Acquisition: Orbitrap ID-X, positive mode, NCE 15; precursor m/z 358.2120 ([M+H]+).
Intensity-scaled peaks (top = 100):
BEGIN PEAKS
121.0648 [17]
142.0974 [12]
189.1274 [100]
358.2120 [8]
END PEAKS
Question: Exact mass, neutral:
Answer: 357.2052
Question: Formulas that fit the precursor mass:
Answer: C17H31ClF3NO (+0.3 ppm), C18H29F2N3S (-0.8 ppm), C20H27N3O3 (-1.5 ppm), C13H32FN5OS2 (+4.2 ppm), C14H32ClN3O5 (+4.7 ppm); 20 CHNOPSFCl formulas within 5 ppm
Question: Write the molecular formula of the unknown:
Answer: C20H27N3O3
Question: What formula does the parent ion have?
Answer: C20H28N3O3+
Question: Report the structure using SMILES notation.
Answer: N12CCN(C(=O)C3(c4ccccc4OC)CCCCC3)CC1CNC2=O
